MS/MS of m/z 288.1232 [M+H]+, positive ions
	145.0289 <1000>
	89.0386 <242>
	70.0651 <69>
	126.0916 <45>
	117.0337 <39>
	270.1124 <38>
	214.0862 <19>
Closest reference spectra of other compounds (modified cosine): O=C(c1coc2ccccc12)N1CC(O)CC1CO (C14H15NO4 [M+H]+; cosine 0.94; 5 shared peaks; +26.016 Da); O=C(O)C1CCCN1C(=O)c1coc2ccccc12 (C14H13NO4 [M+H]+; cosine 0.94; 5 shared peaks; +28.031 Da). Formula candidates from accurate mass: C16H17NO4 (+0.6 ppm), C9H14F5N5 (-3.5 ppm), C10H18N5O3P (+4.2 ppm), C10H19F2NO6 (-7.4 ppm); 30 CHNOPSFCl formulas within 10 ppm. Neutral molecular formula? C16H17NO4. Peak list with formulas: 270.1124 C16H16NO3+; 145.0289 C9H5O2+; 126.0916 C7H12NO+; 117.0337 C8H5O+; 89.0386 C7H5+; 70.0651 C4H8N+. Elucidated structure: CC(CN(C(=O)c1coc2ccccc12)C1CC1)C(=O)O. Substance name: 3-[1-(1-benzofuran-3-yl)-N-cyclopropylformamido]-2-methylpropanoic acid. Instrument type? Bruker timsTOF Pro 2. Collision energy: stepped 20/40/60 eV. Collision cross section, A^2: 162.8.
